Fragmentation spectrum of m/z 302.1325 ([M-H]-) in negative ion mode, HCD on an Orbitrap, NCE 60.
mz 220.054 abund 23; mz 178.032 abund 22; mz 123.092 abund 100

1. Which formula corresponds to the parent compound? C16H21N3OS
2. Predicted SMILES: O=c1[nH]c(NC2CCCCC2)nc2sc3c(c12)CCCC3
